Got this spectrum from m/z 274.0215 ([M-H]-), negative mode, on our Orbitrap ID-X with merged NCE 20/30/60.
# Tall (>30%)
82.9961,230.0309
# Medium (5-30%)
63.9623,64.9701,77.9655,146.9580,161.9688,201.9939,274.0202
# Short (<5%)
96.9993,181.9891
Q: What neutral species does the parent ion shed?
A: CO2 (carbon dioxide) to 230.0309
Q: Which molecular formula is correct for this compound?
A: C10H13NO4S2
Q: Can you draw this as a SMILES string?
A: O=C(O)C1CCCN(S(=O)(=O)c2cccs2)C1
